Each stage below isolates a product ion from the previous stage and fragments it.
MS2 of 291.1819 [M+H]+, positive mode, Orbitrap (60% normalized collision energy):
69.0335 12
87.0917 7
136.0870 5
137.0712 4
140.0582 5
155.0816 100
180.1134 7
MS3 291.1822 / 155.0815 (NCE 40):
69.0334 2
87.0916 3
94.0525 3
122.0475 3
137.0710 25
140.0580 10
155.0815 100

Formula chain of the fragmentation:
C15H23N4O2+, minus C8H12N2 gives C7H11N2O2+
FORMULA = C15H22N4O2
SMILES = CC(C)c1cc(C(=O)N2CCN(C(=O)C3CC3)CC2)n[nH]1
